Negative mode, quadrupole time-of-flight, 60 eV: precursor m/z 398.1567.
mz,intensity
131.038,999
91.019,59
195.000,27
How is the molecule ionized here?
[M-H]-
Possible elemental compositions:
C17H31ClFNO4S (-1.7 ppm), C18H26FN3O4S (+2.9 ppm), C16H26N5O5P (-8.0 ppm), C10H25F4N7O3S (-9.0 ppm); 103 CHNOPSFCl formulas within 10 ppm
Suggest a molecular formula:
C18H26FN3O4S
What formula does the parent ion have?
C18H25FN3O4S-
What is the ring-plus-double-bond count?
7
Substructures:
amide; primary amine; sulfonamide; benzene ring; piperidine; aryl fluoride
Putative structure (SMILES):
CC(=O)Nc1cc(S(=O)(=O)N2CCCCC2C2CC(N)CCO2)ccc1F
